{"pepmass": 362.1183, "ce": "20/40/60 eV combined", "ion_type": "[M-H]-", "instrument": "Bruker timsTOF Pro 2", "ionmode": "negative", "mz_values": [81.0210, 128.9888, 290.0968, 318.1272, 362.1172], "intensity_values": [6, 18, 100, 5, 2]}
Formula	C17H21N3O4S
Smiles	c1c(S(=O)(=O)N2CCN(c3ccccc3)CC2)cn(CC)c1C(=O)O
Name	1-ethyl-4-[(4-phenylpiperazin-1-yl)sulfonyl]-1H-pyrrole-2-carboxylic acid
